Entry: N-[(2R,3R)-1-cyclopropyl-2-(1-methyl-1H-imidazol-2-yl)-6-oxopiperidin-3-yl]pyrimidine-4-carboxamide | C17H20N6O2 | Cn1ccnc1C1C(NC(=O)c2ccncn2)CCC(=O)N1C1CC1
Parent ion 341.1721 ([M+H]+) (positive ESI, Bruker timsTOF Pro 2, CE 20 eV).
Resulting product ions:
m/z 204.0776|17 C10H10N3O2+, 218.1291|18 C12H16N3O+, 240.1250|13 C13H14N5+, 241.1158|4, 256.1207|5 C13H14N5O+, 284.1146|79 C14H14N5O2+, 323.1624|28 C17H19N6O+, 341.1725|100 C17H21N6O2+
Collision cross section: 179.5
